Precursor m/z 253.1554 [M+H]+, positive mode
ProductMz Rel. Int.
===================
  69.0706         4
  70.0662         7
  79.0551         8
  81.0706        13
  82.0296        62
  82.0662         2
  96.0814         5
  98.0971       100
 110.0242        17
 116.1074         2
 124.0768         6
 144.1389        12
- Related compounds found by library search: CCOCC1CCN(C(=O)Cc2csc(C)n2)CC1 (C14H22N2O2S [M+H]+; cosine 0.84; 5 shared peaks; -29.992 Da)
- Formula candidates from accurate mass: C10H21FN2O4 (-1.6 ppm), C13H20N2O3 (+2.9 ppm), C13H20F4 (-7.9 ppm); 10 CHNOPSFCl formulas within 10 ppm
- Assigned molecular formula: C13H20N2O3
- If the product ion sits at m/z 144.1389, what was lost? C5H3NO2
- Does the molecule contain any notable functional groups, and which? amide; piperidine
- Annotation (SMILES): CCOCC1CCCN(C(=O)Cc2ccon2)C1
- Which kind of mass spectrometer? Bruker timsTOF Pro 2
- Collision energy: 40 eV
- CCS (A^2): 153.7
